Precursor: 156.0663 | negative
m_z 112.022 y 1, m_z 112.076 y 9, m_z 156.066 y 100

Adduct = [M-H]-
Formula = C7H11NO3
Fragments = 112.076 C6H10NO-
Neutral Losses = CO2 (carbon dioxide) to 112.076
Smiles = O=C1CCCCC(C(=O)O)N1
Name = 7-oxoazepane-2-carboxylic acid
Instrument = Orbitrap ID-X
Collision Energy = NCE 20
